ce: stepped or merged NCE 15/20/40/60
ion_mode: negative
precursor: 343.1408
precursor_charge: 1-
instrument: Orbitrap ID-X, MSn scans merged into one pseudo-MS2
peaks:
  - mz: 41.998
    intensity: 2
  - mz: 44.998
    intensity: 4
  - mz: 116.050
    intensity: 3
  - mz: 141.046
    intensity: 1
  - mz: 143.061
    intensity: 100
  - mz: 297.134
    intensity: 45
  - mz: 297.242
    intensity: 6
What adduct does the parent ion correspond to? [M+HCOO]-. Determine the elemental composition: C16H18N4O2. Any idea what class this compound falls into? Organic acids and derivatives > Carboxylic acids and derivatives > Amino acids, peptides, and analogues. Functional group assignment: amide, urea, benzene ring, pyridine, pyrrolidine. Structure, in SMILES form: c12ccc(NC(=O)NCC(=O)N3CCCC3)cc1ccnc2.
